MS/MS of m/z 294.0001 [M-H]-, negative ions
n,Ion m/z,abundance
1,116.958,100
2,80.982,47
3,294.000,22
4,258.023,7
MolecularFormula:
C13H10ClNO3S
Contained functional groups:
ester; amide; methoxy; benzene ring; thiophene; aryl chloride
Report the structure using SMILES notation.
COC(=O)c1cccc(NC(=O)c2ccc(Cl)s2)c1
Which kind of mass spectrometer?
Bruker timsTOF Pro 2
Which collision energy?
20/40/60 eV combined
Collision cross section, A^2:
166.2
